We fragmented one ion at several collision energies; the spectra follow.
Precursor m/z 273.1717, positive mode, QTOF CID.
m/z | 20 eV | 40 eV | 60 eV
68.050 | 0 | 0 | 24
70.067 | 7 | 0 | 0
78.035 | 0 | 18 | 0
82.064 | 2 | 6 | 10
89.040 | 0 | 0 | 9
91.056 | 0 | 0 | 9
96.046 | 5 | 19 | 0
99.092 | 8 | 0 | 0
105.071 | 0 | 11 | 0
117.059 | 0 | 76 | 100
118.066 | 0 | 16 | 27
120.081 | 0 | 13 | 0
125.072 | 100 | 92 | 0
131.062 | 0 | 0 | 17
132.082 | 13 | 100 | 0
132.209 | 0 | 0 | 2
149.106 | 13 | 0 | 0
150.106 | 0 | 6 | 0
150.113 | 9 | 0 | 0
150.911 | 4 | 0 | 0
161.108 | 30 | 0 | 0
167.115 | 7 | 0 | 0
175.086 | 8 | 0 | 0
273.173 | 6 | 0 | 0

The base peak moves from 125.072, C6H9N2O+, at the lowest energy to 117.059, C8H7N+, at the highest.
- Adduct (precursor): [M+H-H2O]+
- Major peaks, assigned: 161.108 C10H13N2+; 149.106 C9H13N2+; 132.082 C9H10N+; 131.062 C8H7N2+; 125.072 C6H9N2O+; 120.081 C8H10N+; 118.066 C8H8N+; 117.059 C8H7N+
- Predicted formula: C15H22N4O2
- Suggested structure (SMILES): Cc1nocc1CNCC1CCCOC1c1ccnn1C
